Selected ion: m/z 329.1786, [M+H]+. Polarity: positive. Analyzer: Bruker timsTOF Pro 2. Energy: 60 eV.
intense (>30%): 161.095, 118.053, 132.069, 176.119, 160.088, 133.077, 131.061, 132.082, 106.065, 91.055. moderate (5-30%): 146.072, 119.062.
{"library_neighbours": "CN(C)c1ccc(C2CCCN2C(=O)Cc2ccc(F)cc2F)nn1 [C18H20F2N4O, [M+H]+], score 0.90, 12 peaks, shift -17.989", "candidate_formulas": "C18H21FN4O (+4.2 ppm), C14H26F2O6 (+4.8 ppm), C18H29FS2 (+5.6 ppm); 38 CHNOPSFCl formulas within 10 ppm", "formula": "C18H21FN4O", "smiles": "CN(C)c1ccc(C2CCCN2C(=O)Cc2ccccc2F)nn1"}
